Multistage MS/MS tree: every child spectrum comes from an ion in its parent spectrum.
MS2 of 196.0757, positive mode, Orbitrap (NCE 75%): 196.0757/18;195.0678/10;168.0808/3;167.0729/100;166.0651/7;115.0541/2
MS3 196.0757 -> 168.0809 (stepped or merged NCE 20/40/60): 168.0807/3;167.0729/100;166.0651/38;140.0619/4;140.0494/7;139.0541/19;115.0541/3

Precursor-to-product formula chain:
C13H10NO+ -(CO)-> C12H10N+
{"adduct": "[M+H]+", "formula": "C13H9NO", "np_class": "Alkaloids; Anthranilic acid alkaloids", "smiles": "O=c1c2ccccc2[nH]c2ccccc12", "name": "acridone"}
